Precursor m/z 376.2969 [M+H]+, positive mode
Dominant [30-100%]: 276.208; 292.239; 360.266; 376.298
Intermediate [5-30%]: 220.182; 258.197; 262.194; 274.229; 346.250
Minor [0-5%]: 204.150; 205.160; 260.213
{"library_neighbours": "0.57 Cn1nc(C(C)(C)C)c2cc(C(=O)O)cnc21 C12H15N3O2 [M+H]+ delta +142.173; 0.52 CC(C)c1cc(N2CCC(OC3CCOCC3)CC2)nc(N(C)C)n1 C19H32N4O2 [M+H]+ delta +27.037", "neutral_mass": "375.2886", "formula": "C22H37N3O2", "smiles": "CC(C)(C)c1cc(N2CCC(OC3CCOCC3)CC2)nc(C(C)(C)C)n1", "instrument": "Bruker timsTOF Pro 2", "collision_energy": "60 eV", "ccs": "207.4"}
